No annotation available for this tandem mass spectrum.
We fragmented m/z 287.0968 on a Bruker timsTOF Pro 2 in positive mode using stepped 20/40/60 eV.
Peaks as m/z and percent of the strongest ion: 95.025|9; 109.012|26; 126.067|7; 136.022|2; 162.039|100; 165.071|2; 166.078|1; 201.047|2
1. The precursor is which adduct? [M+H]+
2. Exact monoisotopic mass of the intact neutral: 286.0888
3. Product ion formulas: 162.039 C9H8NS+, 126.067 C5H8N3O+, 95.025 C4H3N2O+
4. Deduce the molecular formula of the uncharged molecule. C14H14N4OS
5. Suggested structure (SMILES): CC(c1nc2ccccc2s1)N(C)C(=O)c1cc[nH]n1
6. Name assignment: N-[1-(1,3-benzothiazol-2-yl)ethyl]-N-methyl-1H-pyrazole-3-carboxamide
